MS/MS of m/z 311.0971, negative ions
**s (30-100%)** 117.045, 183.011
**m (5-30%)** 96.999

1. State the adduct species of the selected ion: [M-H]-
2. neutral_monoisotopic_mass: 312.1045
3. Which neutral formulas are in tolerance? C16H16N4OS (-0.3 ppm), C12H19ClF2N2O3 (-2.7 ppm), C14H23Cl2FO2 (-4.9 ppm); 25 CHNOPSFCl formulas within 5 ppm
4. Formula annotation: C16H16N4OS
5. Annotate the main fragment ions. 96.999 C4H3NS-
6. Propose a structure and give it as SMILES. c1(NC(=O)N(Cc2cnc3ccccn23)C2CC2)cccs1
7. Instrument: Orbitrap ID-X
8. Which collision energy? NCE 60%
